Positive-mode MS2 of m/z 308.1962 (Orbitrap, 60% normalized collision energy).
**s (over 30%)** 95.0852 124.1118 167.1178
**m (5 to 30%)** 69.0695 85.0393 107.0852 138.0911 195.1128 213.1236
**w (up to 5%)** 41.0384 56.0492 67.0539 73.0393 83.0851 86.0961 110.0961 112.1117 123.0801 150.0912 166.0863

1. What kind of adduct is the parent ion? [M+H]+
2. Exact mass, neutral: 307.1896
3. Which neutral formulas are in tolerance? C11H26ClN7O (+0.6 ppm), C10H26N7O2P (+1.2 ppm), C16H25N3O3 (-2.2 ppm), C16H28ClF2N (+3.5 ppm); 7 CHNOPSFCl formulas within 5 ppm
4. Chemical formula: C16H25N3O3
5. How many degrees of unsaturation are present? 6
6. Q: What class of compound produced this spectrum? Carboxylic acids and derivatives / Amino acids, peptides, and analogues
7. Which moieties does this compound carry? amide; imide; urea
8. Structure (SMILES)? CC1CCCCC12NC(=O)N(CC(=O)NC1CCCC1)C2=O
